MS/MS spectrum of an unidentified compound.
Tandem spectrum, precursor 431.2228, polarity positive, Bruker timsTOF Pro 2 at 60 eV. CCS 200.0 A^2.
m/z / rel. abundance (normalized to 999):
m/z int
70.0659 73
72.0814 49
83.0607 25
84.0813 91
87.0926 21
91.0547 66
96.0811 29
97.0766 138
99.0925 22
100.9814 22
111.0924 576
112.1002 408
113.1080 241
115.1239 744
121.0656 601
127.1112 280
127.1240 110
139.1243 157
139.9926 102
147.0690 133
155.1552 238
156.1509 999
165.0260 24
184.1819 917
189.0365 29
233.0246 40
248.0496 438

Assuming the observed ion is [M+H]+, M is 431.2228 - 1.0073 = 430.2155 Da.
Taking C21H30N6O2S from the 121 candidates at 10 ppm (+1.0 ppm error, RDBE 10).
Main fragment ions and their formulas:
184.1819 C10H22N3+, loss of C11H9N3O2S
156.1509 C8H18N3+, loss of C13H13N3O2S
121.0656 C8H9O+, loss of C13H22N6OS
115.1239 C6H15N2+, loss of C15H16N4O2S
111.0924 C6H11N2+, loss of C15H20N4O2S
Bond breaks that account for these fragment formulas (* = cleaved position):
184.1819 *N1CCC(N2CCN(CC)CC2)C1
156.1509 *N1CCN(C2CCN(*)C2)CC1
121.0656 *Cc1cccc(OC)c1
115.1239 *N1CCN(CC)CC1
Result: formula C21H30N6O2S, SMILES CCN1CCN(C2CCN(C(=O)Nc3nnc(Cc4cccc(OC)c4)s3)C2)CC1
